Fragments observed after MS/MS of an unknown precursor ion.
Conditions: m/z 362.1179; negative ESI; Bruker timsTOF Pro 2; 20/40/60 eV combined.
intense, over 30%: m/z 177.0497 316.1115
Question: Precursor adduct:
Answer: [M+HCOO]-
Question: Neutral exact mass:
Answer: 317.1198
Question: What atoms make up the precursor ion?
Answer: C17H20N3O4S-
Question: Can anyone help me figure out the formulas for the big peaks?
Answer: 316.1115 C16H18N3O2S-, 177.0497 C9H9N2S-
Question: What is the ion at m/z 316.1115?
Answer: C16H18N3O2S-
Question: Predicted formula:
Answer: C16H19N3O2S
Question: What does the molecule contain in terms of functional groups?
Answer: lactam; alcohol; benzene ring; thiazole
Question: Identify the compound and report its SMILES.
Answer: Cc1ccc2sc(N3CC4(CC(O)CNC4=O)C3)nc2c1C
